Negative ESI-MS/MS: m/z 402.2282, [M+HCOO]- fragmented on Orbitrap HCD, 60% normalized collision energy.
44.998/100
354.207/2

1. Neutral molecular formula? C22H31NO3
2. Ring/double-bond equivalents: 8
3. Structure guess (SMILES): COc1cccc(CC2(C(=O)NC3CCCCC3O)CC3CCC2C3)c1
